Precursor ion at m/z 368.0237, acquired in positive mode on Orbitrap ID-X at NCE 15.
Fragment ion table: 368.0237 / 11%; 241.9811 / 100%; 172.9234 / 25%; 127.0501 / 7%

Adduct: [M+H]+
Formula: C14H14BrN3O4
Fragments: 241.9811 C9H9BrNO2+; 172.9234 C5H2BrO2+; 127.0501 C5H7N2O2+
Groups: amide, methoxy, pyrrolidine, furan, aryl bromide
Smiles: COc1nccnc1OC1CCN(C(=O)c2ccc(Br)o2)C1
